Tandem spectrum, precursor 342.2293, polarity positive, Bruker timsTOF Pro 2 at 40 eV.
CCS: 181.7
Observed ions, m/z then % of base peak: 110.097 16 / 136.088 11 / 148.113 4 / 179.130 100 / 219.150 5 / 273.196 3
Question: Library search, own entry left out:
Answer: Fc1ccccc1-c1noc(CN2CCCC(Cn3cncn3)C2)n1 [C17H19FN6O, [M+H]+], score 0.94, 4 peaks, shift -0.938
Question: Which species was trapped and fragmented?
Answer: [M+H]+
Question: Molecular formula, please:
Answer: C19H27N5O
Question: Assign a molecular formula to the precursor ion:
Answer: C19H28N5O+
Question: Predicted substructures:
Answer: amide, tertiary amine, benzene ring, piperidine
Question: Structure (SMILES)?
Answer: O=C(CN1CCCC(Cn2cncn2)C1)NCCCc1ccccc1
